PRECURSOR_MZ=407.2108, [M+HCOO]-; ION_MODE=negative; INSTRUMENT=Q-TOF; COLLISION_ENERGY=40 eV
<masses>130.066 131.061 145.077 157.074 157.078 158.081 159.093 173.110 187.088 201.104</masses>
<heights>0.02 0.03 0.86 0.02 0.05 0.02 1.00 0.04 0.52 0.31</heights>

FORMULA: C22H26N4O
SMILES: CCCc1nc2ccccc2n1CC(O)Cn1cnc2cc(C)c(C)cc21
NAME: 1-(5,6-dimethyl-1H-1,3-benzodiazol-1-yl)-3-(2-propyl-1H-1,3-benzodiazol-1-yl)propan-2-ol
